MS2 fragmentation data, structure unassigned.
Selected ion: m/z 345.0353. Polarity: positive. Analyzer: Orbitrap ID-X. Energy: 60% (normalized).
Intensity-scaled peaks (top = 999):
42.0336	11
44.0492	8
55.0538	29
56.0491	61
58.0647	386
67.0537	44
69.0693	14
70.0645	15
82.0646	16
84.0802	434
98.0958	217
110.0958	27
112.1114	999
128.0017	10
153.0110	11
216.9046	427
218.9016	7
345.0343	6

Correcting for [M+H]+, the parent compound comes out at 345.0353 - 1.0073 = 344.0280 Da.
Elemental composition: C14H18BrClN2O, -3.1 ppm, RDBE 6.
Fragment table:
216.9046 C7H3BrClO+, loss of C7H16N2
112.1114 C7H14N+, loss of C7H5BrClNO
98.0958 C6H12N+, loss of C8H7BrClNO
84.0802 C5H10N+, loss of C9H9BrClNO
58.0647 C3H8N+, loss of C11H11BrClNO
Substructures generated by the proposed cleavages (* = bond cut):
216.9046 *C(=O)c1cc(Br)ccc1Cl
112.1114 *CC1CCCN1CC
98.0958 *C1CCCN1CC
58.0647 *CN(*)CC
Candidate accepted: CCN1CCCC1CNC(=O)c1cc(Br)ccc1Cl, C14H18BrClN2O.
